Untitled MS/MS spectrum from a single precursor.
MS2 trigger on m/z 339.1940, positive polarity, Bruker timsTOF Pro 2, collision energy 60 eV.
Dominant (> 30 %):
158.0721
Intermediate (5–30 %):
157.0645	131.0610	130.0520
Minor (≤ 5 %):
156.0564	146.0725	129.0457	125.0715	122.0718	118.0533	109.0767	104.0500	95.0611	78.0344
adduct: [M+H]+
neutral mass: 338.1855
precursor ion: C18H23N6O+
fragments: 158.0721 C9H8N3+, 131.0610 C8H7N2+, 130.0520 C8H6N2+
formula: C18H22N6O
rdbe: 11
groups: tertiary amine; aniline nitrogen; pyridine; morpholine; pyrazole
smiles: CN1CCOC(CNc2ccnc3ccncc23)C1c1ccnn1C
